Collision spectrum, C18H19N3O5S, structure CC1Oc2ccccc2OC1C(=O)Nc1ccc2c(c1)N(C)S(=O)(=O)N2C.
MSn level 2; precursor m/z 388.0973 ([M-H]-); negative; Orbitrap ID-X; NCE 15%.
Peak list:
{108.021, 3.6} {109.029, 3.1} {121.029, 12.0} {148.087, 4.9} {149.023, 39.9} {175.039, 2.0} {324.134, 100.0} {388.095, 6.4}
